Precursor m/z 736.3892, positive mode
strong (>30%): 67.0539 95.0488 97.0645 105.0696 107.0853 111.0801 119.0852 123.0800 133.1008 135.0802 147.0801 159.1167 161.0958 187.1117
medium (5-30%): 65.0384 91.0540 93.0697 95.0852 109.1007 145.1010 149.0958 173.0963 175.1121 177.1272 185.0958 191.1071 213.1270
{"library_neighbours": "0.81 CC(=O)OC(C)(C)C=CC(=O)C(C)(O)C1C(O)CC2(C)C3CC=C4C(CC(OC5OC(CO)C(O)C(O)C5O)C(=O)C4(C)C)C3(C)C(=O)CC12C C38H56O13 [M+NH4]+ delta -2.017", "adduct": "[M+NH4]+", "formula": "C38H54O13", "fragments": "187.1117 C13H15O+, 161.0958 C11H13O+, 159.1167 C12H15+, 111.0801 C7H11O+, 105.0696 C8H9+, 97.0645 C6H9O+, 95.0488 C6H7O+, 67.0539 C5H7+", "class": "Steroids and steroid derivatives / Steroidal glycosides", "groups": "ester, ketone, alcohol, glycoside, steroid-type tetracycle", "smiles": "CC(=O)OC(C)(C)C=CC(=O)C(C)(O)C1C(O)CC2(C)C3CC=C4C(C=C(OC5OC(CO)C(O)C(O)C5O)C(=O)C4(C)C)C3(C)C(=O)CC12C", "reported_from": "Citrullus colocynthis, Citrullus lanatus", "instrument": "Orbitrap ID-X", "collision_energy": "NCE 60"}
